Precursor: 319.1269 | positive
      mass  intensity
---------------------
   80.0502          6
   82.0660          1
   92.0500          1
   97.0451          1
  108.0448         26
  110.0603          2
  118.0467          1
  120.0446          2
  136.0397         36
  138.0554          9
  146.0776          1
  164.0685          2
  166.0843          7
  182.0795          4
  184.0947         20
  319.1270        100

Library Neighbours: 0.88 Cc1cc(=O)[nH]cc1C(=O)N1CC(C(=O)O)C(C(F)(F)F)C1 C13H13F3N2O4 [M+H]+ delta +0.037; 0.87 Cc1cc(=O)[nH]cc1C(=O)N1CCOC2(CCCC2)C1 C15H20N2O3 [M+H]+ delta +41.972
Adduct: [M+H]+
Neutral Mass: 318.1191
Candidate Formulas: C15H21F2O3P (0.0 ppm), C14H17F3N2O3 (+1.6 ppm), C19H23ClS (-4.0 ppm), C22H16F2 (-7.5 ppm); 56 CHNOPSFCl formulas within 10 ppm
Formula: C14H17F3N2O3
Precursor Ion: C14H18F3N2O3+
Fragments: 184.0947 C7H13F3NO+, 166.0843 C7H11F3N+, 138.0554 C7H8NO2+, 136.0397 C7H6NO2+, 108.0448 C6H6NO+
Rdbe: 6
Groups: amide; alcohol; pyridine; piperidine; trifluoromethyl
Smiles: Cc1cc(=O)[nH]cc1C(=O)N1CCC(CO)(C(F)(F)F)CC1
Instrument: Bruker timsTOF Pro 2
Collision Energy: stepped 20/40/60 eV
Ccs: 173.2
